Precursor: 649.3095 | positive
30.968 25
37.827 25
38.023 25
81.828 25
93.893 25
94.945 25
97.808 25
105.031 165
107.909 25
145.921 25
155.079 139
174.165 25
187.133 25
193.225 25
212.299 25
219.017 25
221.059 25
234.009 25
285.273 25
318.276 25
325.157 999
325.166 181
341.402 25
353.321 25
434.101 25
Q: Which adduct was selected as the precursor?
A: [2M+H]+
Q: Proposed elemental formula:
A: C16H24N2O3S
Q: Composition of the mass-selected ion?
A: C32H49N4O6S2+
Q: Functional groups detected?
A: amide, sulfonamide, benzene ring, piperidine
Q: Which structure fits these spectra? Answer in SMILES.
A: CCCCS(=O)(=O)NC1CCN(C(=O)c2ccccc2)CC1
Q: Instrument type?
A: Bruker timsTOF Pro 2
Q: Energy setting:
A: 20/40/60 eV combined
Q: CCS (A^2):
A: 233.9
